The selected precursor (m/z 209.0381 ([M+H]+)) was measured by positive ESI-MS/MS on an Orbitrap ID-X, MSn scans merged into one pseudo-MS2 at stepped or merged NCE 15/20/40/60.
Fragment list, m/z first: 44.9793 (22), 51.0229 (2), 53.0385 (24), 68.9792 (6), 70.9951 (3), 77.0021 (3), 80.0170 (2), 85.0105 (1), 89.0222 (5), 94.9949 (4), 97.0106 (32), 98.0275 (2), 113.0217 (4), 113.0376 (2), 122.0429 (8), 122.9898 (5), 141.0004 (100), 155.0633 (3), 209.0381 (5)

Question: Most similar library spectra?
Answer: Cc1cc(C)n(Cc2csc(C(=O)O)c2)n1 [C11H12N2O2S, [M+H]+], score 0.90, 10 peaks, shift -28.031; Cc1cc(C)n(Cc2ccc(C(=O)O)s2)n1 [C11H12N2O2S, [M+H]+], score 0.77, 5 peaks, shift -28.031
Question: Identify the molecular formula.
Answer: C9H8N2O2S
Question: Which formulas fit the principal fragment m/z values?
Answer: 141.0004 C6H5O2S+; 122.9898 C6H3OS+; 97.0106 C5H5S+; 94.9949 C5H3S+
Question: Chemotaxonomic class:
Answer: Thiophene carboxylic acids and derivatives
Question: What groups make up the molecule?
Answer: carboxylic acid, thiophene, pyrazole
Question: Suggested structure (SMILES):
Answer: O=C(O)c1cc(Cn2cccn2)cs1
